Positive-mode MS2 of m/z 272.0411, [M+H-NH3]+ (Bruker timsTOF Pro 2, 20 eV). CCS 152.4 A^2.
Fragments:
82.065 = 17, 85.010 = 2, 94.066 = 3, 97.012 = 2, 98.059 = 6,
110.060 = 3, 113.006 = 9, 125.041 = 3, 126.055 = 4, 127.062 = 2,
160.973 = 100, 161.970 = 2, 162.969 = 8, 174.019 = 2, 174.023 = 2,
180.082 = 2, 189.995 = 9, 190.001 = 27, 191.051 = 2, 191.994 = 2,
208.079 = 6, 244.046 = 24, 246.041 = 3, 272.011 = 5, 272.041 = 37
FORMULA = C11H16N2O3S2
SMILES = Cc1ccc(S(=O)(=O)N2CCC(C(N)=O)CC2)s1
